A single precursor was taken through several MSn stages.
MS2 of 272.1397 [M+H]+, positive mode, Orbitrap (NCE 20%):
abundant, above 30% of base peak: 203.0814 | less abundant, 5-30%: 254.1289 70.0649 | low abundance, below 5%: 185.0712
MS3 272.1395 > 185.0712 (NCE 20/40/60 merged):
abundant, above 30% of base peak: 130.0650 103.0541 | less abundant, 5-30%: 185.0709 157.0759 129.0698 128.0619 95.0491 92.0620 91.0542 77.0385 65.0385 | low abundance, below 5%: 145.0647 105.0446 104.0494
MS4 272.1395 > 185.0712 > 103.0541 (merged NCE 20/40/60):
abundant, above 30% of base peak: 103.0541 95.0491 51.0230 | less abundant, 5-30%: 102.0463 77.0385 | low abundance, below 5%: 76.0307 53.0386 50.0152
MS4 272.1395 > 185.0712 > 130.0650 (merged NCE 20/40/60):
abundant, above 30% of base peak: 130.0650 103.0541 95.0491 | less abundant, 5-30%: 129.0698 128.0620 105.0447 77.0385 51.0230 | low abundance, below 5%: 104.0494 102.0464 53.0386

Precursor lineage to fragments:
C15H18N3O2+ -(C4H9NO)-> C11H9N2O+ -(C2HNO)-> C9H8N+
formula: C15H17N3O2
smiles: Cc1ccc(-c2cc(C(=O)NC3(CO)CC3)[nH]n2)cc1
